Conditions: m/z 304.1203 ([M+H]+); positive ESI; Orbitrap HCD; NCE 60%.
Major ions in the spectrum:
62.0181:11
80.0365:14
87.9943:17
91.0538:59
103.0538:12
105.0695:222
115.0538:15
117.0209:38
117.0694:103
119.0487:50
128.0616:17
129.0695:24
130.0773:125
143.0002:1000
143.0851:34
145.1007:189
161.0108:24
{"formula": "C16H18ClN3O", "groups": "amide, benzene ring, pyrrolidine, pyrazole, aryl chloride", "smiles": "Cc1ccccc1C1CCCN1C(=O)c1c(Cl)cnn1C", "name": "4-CHLORO-1-METHYL-5-[2-(2-METHYLPHENYL)PYRROLIDINE-1-CARBONYL]-1H-PYRAZOLE"}
